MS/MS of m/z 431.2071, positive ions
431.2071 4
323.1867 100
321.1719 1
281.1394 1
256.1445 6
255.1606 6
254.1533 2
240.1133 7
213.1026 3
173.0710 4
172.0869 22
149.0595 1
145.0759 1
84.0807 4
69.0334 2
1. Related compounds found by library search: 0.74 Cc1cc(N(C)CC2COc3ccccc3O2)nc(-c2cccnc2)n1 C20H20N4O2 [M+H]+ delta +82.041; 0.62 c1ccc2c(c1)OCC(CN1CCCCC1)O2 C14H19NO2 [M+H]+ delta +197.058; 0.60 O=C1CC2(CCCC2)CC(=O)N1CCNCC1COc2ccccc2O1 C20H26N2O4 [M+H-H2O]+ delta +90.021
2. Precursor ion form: [M+H]+
3. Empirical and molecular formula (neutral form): C25H26N4O3
4. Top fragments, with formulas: 323.1867 C19H23N4O+, 255.1606 C15H19N4+, 240.1133 C14H14N3O+, 172.0869 C10H10N3+, 84.0807 C5H10N+
5. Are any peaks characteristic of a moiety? 84.0807 = tetrahydropyridinium (piperidine type)
6. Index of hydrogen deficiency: 15
7. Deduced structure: CC1Oc2ccccc2OC1C(=O)Nc1ccc(-c2ccc(N3CCCCC3)nn2)cc1
8. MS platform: Orbitrap ID-X
9. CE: NCE 60
